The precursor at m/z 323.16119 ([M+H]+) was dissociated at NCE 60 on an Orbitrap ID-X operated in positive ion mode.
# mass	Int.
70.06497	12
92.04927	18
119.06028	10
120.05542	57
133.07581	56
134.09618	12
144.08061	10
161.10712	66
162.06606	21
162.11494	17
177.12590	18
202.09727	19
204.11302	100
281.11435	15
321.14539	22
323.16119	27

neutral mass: 322.1542
formula: C17H18N6O
diagnostic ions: 70.06497 = pyrrolinium (proline/pyrrolidine immonium)
smiles: O=C(NCc1ccnc(N2CCCC2)c1)c1ccc2nccn2n1
